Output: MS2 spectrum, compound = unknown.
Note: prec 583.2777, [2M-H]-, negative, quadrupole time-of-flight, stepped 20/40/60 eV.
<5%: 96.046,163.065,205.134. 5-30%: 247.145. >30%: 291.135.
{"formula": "C15H20N2O4", "smiles": "c1(C(=O)N2CCC(C(=O)O)C3CCCC32)c(C)noc1C", "name": "1-(3,5-dimethyl-1,2-oxazole-4-carbonyl)-octahydro-1H-cyclopenta[b]pyridine-4-carboxylic acid"}
